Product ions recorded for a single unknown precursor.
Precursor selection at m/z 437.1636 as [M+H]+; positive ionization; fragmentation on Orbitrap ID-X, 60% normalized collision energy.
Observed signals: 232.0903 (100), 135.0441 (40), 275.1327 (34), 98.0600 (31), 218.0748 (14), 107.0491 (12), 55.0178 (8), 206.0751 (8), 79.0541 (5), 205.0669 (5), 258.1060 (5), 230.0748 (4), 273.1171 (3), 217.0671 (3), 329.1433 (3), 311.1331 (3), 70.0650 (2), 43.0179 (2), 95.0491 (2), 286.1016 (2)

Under [M+H]+, neutral M equals 437.1636 - 1.0073 = 436.1563 Da.
Formula: C23H24N4O3S, -1.3 ppm, RDBE 14 (one of 107 candidates at 5 ppm).
Product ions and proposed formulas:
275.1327 C14H19N4S+, loss of C9H6O3
232.0903 C12H14N3S+, loss of C11H11NO3
218.0748 C11H12N3S+, loss of C12H13NO3
135.0441 C8H7O2+, loss of C15H18N4OS
98.0600 C5H8NO+, loss of C18H17N3O2S
Matched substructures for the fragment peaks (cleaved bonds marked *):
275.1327 *N1CCN(c2ccc(-c3nc(CC)cs3)cn2)CC1
135.0441 *C1COc2ccccc2O1
Solution: 1-(2,3-DIHYDRO-1,4-BENZODIOXINE-2-CARBONYL)-4-[5-(4-ETHYL-1,3-THIAZOL-2-YL)PYRIDIN-2-YL]PIPERAZINE (C23H24N4O3S), SMILES CCc1csc(-c2ccc(N3CCN(C(=O)C4COc5ccccc5O4)CC3)nc2)n1.
